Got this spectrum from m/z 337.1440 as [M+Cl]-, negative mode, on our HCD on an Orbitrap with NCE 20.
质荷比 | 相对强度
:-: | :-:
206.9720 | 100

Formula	C16H22N4O2
